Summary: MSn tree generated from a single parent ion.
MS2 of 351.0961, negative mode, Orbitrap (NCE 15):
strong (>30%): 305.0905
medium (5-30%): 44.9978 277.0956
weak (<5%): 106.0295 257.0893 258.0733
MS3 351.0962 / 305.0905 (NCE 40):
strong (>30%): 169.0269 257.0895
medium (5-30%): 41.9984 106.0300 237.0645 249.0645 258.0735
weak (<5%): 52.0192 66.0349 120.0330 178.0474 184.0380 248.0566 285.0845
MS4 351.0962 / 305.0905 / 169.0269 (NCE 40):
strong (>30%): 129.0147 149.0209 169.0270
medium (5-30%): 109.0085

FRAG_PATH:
C17H14F3N2O3-, minus CH2O2 gives C16H12F3N2O-, minus C7H8N2O gives C9H4F3-
Question: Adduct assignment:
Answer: [M+HCOO]-
Question: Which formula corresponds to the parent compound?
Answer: C16H13F3N2O
Question: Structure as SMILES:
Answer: N#CC1(CC(=O)NCC#Cc2ccc(C(F)(F)F)cc2)CC1
